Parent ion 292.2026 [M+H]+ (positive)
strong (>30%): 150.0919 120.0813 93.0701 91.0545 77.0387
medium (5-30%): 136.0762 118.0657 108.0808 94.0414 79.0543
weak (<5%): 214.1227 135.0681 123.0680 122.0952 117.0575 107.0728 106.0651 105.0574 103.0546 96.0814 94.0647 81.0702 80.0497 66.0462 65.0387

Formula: C16H25N3O2
Fragments: 120.0813 C8H10N+; 93.0701 C7H9+; 77.0387 C6H5+
Smiles: c1(C)c(CNC2(C(N)=O)CCCCC2)ncc(C)c1OC
Instrument: Bruker timsTOF Pro 2
Collision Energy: 60 eV
Ccs: 170.2
